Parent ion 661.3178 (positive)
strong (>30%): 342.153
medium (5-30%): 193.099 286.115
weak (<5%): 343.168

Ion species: [2M+Na]+
Composition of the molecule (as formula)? C15H21N5O3
Can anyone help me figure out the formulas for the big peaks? 342.153 C15H21N5NaO3+
What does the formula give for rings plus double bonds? 8
What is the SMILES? Cc1noc(CN(C)C(=O)c2nn(C)c3c2CC(C)OC3C)n1
Instrument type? Bruker timsTOF Pro 2
Energy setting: 60 eV
Collision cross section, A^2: 242.0
